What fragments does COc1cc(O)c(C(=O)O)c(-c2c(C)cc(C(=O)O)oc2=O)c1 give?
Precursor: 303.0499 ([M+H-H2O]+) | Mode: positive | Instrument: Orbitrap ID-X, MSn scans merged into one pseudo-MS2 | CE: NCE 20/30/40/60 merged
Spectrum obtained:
ABUNDANT [>30%]: m/z 231.0654 [C13H11O4+]	203.0705 [C12H11O3+]	257.0445 [C14H9O5+]
LESS ABUNDANT [5-30%]: m/z 303.0504 [C15H11O7+]	114.0464	170.0364
